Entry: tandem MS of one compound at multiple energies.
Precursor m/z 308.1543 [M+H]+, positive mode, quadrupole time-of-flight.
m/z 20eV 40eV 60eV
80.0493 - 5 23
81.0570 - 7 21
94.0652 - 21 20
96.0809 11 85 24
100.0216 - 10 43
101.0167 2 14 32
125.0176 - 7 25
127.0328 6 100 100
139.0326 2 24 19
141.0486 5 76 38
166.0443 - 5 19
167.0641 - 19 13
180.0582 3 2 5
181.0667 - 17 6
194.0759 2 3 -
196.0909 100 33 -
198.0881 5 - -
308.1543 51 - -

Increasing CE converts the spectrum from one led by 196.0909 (C9H14N3S+) to one led by 127.0328 (C5H7N2S+).
Formula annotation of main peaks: 196.0909 C9H14N3S+; 167.0641 C8H11N2S+; 166.0443 C7H8N3S+; 141.0486 C6H9N2S+; 139.0326 C6H7N2S+; 127.0328 C5H7N2S+; 125.0176 C5H5N2S+; 101.0167 C3H5N2S+
State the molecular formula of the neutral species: C14H21N5OS
Annotated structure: n1c(CN2CCN(c3nccs3)C(C)C2)noc1C(C)C
What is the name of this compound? 2-methyl-4-{[5-(propan-2-yl)-1,2,4-oxadiazol-3-yl]methyl}-1-(1,3-thiazol-2-yl)piperazine
